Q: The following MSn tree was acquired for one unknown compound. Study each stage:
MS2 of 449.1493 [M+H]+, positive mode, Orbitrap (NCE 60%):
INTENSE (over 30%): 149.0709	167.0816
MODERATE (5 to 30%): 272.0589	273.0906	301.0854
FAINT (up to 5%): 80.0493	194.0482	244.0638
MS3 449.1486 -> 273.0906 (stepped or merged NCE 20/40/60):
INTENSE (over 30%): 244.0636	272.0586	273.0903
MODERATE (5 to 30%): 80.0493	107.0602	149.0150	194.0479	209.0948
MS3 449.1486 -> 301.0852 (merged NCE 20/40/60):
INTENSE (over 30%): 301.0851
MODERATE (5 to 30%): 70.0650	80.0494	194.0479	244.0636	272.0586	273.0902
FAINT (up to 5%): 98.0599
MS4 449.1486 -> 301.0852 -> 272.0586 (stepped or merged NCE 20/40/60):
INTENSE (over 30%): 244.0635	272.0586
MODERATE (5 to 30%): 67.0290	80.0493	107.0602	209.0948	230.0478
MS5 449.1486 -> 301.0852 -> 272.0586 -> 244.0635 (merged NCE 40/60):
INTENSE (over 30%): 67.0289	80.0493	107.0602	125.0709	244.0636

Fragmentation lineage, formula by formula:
C23H22ClN6O2+ -(C8H8N2O)-> C15H14ClN4O+ -(CH3N)-> C14H11ClN3O+ -(CO)-> C13H11ClN3+
From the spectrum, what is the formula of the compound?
C23H21ClN6O2
Structure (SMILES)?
O=C(c1n[nH]c2c1CCCC2)N1CCc2c(nc3cc(-c4ccccc4Cl)[nH]n3c2=O)C1
